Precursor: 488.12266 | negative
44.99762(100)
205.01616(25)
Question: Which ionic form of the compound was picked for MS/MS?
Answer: [M+HCOO]-
Question: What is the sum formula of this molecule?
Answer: C22H22ClN3O5
Question: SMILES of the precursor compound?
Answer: COc1cc(C(=O)NCCn2nc(-c3ccc(Cl)cc3)ccc2=O)cc(OC)c1OC
Question: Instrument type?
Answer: Orbitrap ID-X
Question: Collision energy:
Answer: NCE 60
